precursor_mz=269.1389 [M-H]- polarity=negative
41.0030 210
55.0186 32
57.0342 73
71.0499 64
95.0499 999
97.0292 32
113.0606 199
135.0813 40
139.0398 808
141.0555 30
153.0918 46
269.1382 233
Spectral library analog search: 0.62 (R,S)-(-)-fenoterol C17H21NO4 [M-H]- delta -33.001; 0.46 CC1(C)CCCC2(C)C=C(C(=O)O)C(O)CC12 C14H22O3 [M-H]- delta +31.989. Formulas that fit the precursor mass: C9H23ClN4O3 (+1.1 ppm), C8H15FN10 (-1.3 ppm), C14H22O5 (-2.0 ppm); 9 CHNOPSFCl formulas within 5 ppm. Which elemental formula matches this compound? C14H22O5. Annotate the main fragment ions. 139.0398 C7H7O3-, 95.0499 C6H7O-, 41.0030 C2HO-. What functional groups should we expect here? alcohol. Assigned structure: Cc1c(O)cc(CC(O)C(C)C(O)C(C)C)oc1=O. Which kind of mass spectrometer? Orbitrap ID-X. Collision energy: NCE 20/30/60 merged.
